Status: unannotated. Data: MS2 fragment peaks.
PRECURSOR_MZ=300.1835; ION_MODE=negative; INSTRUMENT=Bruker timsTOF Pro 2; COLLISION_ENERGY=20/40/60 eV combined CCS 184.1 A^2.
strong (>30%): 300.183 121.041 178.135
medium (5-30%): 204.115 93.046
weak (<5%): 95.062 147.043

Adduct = [M-H]-
Formula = C16H23N5O
Name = N-(5-cycloheptyl-1H-pyrazol-3-yl)-2-(5-methyl-1H-pyrazol-3-yl)acetamide
Smiles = O=C(Cc1cc(C)[nH]n1)Nc1cc(C2CCCCCC2)[nH]n1
